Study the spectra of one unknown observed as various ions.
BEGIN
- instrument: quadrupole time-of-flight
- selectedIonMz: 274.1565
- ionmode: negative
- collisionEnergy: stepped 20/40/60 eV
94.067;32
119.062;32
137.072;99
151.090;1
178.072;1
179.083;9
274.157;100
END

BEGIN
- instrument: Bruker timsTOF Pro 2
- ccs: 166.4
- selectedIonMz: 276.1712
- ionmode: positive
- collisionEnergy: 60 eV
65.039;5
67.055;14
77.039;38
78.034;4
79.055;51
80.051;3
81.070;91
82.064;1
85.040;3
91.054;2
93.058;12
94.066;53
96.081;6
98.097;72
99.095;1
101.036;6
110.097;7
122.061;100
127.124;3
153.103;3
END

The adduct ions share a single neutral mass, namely 275.1638 from 274.1565 as [M-H]-, 275.1639 from 276.1712 as [M+H]+.
Write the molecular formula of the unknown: C15H21N3O2
Write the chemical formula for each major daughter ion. from the [M-H]- precursor, 179.083 C9H11N2O2-; 137.072 C7H9N2O-; 119.062 C7H7N2-; 94.067 C6H8N-
2D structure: C(=O)(c1[nH]c(C)cc1C)N1CC(=O)NC2CCCCC21
